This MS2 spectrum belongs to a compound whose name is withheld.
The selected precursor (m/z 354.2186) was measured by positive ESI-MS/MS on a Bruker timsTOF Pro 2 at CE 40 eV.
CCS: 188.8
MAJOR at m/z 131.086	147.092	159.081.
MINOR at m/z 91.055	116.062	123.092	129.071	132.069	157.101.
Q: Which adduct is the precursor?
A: [M+H]+
Q: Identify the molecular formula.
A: C21H27N3O2
Q: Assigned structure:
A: COC1CC(c2nc(C)c(C)[nH]2)N(C(=O)c2cccc3c2CCCC3)C1
